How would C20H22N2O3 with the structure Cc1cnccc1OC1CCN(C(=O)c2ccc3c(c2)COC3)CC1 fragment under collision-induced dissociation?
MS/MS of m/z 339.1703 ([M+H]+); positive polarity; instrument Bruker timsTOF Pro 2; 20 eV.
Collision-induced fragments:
110.061 / 41 | 147.045 / 62 | 230.118 / 100 | 256.098 / 15 | 339.171 / 14
CCS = 196.2
